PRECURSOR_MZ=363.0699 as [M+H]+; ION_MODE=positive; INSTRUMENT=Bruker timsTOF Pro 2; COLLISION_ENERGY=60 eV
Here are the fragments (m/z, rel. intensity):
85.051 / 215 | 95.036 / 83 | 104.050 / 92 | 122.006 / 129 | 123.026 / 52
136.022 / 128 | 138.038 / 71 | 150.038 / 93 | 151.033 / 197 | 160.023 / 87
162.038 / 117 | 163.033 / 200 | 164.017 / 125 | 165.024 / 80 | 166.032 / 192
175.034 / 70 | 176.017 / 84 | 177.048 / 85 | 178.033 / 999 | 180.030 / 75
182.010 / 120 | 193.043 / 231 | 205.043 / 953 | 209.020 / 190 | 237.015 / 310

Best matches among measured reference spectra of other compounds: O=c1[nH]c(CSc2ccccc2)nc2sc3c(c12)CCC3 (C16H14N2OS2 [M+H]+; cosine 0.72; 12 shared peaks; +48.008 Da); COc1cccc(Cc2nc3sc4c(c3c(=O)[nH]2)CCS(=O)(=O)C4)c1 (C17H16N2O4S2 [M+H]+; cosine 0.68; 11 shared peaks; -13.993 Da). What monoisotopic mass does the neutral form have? 362.0620. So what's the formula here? C14H14N6O2S2. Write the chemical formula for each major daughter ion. 237.015 C10H9N2OS2+; 205.043 C10H9N2OS+; 193.043 C9H9N2OS+. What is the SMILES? O=C(CSCc1nc2sc3c(c2c(=O)[nH]1)CCC3)Nc1nnc[nH]1.
